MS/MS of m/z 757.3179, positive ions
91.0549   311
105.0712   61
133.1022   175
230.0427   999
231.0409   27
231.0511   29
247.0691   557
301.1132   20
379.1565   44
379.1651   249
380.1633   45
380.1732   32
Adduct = [2M+H]+
Neutral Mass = 378.1555
Formula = C20H21F3N2O2
Fragments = 247.0691 C10H10F3N2O2+; 230.0427 C10H7F3NO2+
Groups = amide, benzene ring, trifluoromethyl
Smiles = CC(=O)Nc1cc(C(=O)NCC(C)(C)c2ccccc2)cc(C(F)(F)F)c1
Name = 3-acetamido-N-(2-methyl-2-phenylpropyl)-5-(trifluoromethyl)benzamide
Instrument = Bruker timsTOF Pro 2
Collision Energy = 60 eV
Ccs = 263.9
